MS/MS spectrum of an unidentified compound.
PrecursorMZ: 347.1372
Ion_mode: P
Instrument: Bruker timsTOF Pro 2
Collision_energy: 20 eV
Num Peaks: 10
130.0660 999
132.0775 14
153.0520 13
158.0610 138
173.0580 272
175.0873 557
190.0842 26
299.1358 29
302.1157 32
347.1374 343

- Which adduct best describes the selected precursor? [M+H]+
- Molecular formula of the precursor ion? C19H18F3N2O+
- How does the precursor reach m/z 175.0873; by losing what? C9H7F3
- Top-ranked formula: C19H17F3N2O
- Double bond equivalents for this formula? 11
- Tentative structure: CC(NC(=O)Cc1c[nH]c2ccccc12)c1ccc(C(F)(F)F)cc1
